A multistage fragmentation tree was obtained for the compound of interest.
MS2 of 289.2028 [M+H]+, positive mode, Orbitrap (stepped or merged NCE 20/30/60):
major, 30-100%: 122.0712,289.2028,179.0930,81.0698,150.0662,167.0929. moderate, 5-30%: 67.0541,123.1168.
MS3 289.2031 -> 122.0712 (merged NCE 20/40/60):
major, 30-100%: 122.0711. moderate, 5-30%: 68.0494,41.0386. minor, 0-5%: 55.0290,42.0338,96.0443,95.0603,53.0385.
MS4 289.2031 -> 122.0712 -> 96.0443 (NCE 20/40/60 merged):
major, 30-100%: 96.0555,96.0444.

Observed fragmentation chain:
C16H25N4O+ -(C10H17NO)-> C6H8N3+
FORMULA	C16H24N4O
SMILES	O=C(NC1CC1C1CCCCC1)C1CCCn2ncnc21
